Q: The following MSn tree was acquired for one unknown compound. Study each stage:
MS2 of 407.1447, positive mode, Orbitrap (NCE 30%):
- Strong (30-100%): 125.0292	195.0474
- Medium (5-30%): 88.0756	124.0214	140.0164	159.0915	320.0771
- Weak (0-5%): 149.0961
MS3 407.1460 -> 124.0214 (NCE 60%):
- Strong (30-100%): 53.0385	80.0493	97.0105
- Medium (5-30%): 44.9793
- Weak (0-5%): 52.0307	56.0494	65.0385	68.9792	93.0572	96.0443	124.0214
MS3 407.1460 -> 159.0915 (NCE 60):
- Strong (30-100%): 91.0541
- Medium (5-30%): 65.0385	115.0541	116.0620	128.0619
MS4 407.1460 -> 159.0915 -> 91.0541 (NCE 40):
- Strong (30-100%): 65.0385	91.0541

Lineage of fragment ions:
C20H27N2O3S2+ -(C14H21NO3S)-> C6H6NS+
Question: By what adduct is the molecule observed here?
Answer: [M+H]+
Question: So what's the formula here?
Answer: C20H26N2O3S2
Question: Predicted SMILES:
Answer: C1COCCN1C(CNS(=O)(=O)c1ccc2c(c1)CCCC2)c1cccs1
